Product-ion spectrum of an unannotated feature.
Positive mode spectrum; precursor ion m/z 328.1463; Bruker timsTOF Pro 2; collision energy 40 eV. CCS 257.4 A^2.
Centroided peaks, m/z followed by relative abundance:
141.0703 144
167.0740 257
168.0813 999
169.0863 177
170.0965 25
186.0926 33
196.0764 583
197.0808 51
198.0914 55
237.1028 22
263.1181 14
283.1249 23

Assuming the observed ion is [M+H]+, M is 328.1463 - 1.0073 = 327.1390 Da.
Formula: C18H18FN3O2, +2.2 ppm, RDBE 11 (one of 41 candidates at 10 ppm).
Proposed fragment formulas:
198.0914 C13H12NO+, loss of C5H7FN2O
168.0813 C12H10N+, loss of C6H9FN2O2
Each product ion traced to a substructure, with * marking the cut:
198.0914 *C(=O)c1cncc(-c2cccc(C)c2)c1
168.0813 *c1cncc(-c2cccc(C)c2)c1
The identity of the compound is Cc1cccc(-c2cncc(C(=O)N3CC(F)CC3C(N)=O)c2)c1, formula C18H18FN3O2.
